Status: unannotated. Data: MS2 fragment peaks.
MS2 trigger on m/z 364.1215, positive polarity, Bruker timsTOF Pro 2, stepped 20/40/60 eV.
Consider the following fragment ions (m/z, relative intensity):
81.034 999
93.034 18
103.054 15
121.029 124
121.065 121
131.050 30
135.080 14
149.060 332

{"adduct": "[M+H]+", "formula": "C18H21NO5S", "smiles": "CCOc1ccccc1C(=O)N(Cc1ccco1)C1CCS(=O)(=O)C1"}
